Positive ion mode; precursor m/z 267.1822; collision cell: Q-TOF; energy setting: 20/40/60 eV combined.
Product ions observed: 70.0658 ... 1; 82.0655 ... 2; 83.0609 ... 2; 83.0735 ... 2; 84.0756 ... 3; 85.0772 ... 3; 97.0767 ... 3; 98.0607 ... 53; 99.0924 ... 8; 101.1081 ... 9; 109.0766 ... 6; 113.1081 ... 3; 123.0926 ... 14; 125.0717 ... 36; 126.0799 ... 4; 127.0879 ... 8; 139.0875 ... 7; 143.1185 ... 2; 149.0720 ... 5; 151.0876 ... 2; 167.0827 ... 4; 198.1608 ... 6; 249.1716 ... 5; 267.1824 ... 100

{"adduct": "[M+H]+", "formula": "C13H22N4O2", "groups": "amide; secondary amine; piperazine; pyrazole", "smiles": "Cc1nn(C)c(C)c1OCC(=O)N1CCNCC1C"}
